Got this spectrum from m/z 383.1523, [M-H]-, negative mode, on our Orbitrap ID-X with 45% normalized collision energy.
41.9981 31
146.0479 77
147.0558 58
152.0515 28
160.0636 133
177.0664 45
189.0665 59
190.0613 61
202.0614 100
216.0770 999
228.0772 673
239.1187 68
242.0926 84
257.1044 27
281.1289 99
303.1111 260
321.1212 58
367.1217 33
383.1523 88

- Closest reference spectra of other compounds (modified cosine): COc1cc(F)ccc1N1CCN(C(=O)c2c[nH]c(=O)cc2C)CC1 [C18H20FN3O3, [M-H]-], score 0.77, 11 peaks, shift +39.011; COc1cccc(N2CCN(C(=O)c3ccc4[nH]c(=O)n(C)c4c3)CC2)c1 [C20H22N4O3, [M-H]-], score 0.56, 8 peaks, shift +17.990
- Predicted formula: C20H21FN4O3
- Write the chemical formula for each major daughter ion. 242.0926 C13H12N3O2-; 228.0772 C12H10N3O2-; 216.0770 C11H10N3O2-; 202.0614 C10H8N3O2-; 190.0613 C9H8N3O2-; 189.0665 C10H9N2O2-; 160.0636 C9H8N2O-; 146.0479 C8H6N2O-
- Fingerprint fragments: 41.9981 = cyanate
- What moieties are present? amide; methoxy; aniline nitrogen; benzene ring; piperazine; imidazole; aryl fluoride
- Which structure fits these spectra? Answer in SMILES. COc1cc(F)ccc1N1CCN(C(=O)c2ccc3[nH]c(=O)n(C)c3c2)CC1
